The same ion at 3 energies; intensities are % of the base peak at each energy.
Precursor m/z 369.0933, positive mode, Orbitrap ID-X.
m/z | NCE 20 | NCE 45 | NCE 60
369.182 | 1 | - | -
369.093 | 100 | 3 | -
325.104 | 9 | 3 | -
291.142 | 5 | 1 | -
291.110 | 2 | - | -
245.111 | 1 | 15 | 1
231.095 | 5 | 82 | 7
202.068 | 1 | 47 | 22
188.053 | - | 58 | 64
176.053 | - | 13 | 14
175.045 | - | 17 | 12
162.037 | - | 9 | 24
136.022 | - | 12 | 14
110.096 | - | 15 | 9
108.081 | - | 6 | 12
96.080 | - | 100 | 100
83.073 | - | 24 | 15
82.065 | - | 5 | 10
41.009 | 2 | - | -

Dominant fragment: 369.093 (C16H21N2O4S2+) at low energy, 96.080 (C6H10N+) at high energy.
{"adduct": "[M+H]+", "fragments": "245.111 C14H17N2S+; 231.095 C13H15N2S+; 202.068 C12H12NS+; 188.053 C11H10NS+; 176.053 C10H10NS+; 175.045 C10H9NS+; 162.037 C9H8NS+; 136.022 C7H6NS+", "formula": "C16H20N2O4S2", "smiles": "O=C(O)CS(=O)(=O)CCN1CCC(c2nc3ccccc3s2)CC1"}
